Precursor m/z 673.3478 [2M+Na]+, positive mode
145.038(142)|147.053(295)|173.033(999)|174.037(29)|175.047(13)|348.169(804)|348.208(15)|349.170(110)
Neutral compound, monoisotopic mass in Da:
325.1790
Formula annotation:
C19H23N3O2
Report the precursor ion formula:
C38H46N6NaO4+
Fragment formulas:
348.169 C19H23N3NaO2+; 173.033 C7H6N2NaO2+; 147.053 C6H8N2NaO+
Translate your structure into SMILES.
Cc1[nH]c(=O)c(C(=O)N2CCc3ccccc3C2CCC)nc1C
Instrument:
Bruker timsTOF Pro 2
Which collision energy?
60 eV
Collision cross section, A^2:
258.5
